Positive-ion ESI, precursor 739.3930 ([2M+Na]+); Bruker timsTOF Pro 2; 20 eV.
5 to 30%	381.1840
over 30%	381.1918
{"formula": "C19H26N4O3"}
